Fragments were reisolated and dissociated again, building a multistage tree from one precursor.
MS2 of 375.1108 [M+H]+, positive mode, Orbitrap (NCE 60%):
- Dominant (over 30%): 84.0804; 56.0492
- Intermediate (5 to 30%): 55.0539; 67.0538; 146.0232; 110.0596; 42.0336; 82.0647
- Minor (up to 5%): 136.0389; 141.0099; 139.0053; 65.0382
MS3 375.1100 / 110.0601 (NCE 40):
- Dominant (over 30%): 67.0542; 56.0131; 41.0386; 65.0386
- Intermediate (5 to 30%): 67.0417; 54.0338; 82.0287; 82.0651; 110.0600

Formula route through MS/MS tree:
C19H20ClN2O4+, minus C13H12ClNO3 gives C6H8NO+
formula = C19H19ClN2O4
smiles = O=C(O)c1cccc(NC(=O)N2CCC(Oc3ccccc3Cl)CC2)c1
